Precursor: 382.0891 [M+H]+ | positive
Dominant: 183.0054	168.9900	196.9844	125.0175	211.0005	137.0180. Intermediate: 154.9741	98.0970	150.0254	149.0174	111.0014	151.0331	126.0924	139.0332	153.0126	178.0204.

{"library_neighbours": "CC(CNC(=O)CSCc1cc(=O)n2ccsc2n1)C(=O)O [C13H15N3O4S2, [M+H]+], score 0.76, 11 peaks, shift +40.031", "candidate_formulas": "C16H19N3O4S2 (+0.3 ppm), C10H13F2N7O7 (-6.9 ppm), C17H9F2N7O2 (+8.5 ppm); 148 CHNOPSFCl formulas within 10 ppm", "formula": "C16H19N3O4S2", "fragments": "196.9844 C7H5N2OS2+, 183.0054 C7H7N2S2+, 168.9900 C6H5N2S2+", "smiles": "C(SCC(=O)N1CC(C(=O)O)CCC1C)c1cc(=O)n2ccsc2n1", "instrument": "Bruker timsTOF Pro 2", "collision_energy": "60 eV", "ccs": "188.7"}
